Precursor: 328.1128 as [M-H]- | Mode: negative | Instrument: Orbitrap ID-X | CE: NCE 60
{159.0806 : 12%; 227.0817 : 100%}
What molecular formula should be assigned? C17H19N3O2S. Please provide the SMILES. c1(CCC)nnc(NC(=O)c2oc3cc(C)c(C)cc3c2C)s1.
